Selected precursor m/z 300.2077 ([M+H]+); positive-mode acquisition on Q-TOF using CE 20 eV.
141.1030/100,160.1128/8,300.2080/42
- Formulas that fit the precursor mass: C18H25N3O (+2.2 ppm), C13H25F4N3 (+6.6 ppm), C15H29N3OS (-9.1 ppm); 11 CHNOPSFCl formulas within 10 ppm
- Elemental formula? C18H25N3O
- Fragment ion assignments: 160.1128 C11H14N+, 141.1030 C7H13N2O+
- Neutral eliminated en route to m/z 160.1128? C7H12N2O
- What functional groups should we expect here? tertiary amine; urea; benzene ring; pyrrolidine
- Resolved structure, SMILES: CN1CCCC1CNC(=O)N1CCC=C(c2ccccc2)C1
